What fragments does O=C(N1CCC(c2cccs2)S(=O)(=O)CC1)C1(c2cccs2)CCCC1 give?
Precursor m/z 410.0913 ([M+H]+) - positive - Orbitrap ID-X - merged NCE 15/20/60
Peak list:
67.054 113 C5H7+
97.010 201 C5H5S+
123.026 999 C7H7S+
151.057 342 C9H11S+
163.057 196 C10H11S+
220.079 77 C12H14NOS+
282.062 145 C13H16NO2S2+
300.073 73 C13H18NO3S2+
